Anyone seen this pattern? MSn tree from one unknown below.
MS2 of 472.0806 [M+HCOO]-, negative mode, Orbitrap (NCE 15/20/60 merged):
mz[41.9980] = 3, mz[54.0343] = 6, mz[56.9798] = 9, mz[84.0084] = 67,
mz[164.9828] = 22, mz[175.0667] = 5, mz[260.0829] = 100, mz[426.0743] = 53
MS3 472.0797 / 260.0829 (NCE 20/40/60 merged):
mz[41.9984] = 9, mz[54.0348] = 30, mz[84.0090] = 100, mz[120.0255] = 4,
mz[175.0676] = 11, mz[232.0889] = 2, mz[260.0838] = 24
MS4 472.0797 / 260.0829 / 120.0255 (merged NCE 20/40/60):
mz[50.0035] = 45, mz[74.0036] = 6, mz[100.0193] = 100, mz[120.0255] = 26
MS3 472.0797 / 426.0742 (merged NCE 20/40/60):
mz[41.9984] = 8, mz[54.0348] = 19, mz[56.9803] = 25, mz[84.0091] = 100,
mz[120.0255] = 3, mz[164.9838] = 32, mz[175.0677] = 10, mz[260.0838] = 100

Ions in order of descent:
C22H19FN3O4S2-, minus CH2O2 gives C21H17FN3O2S2-
formula: C21H18FN3O2S2
smiles: c1csc(-c2ccc(C(O)CNC(=O)c3cc(-c4ccc(F)cc4)nn3C)s2)c1
name: N-(2-{[2,2'-bithiophene]-5-yl}-2-hydroxyethyl)-3-(4-fluorophenyl)-1-methyl-1H-pyrazole-5-carboxamide
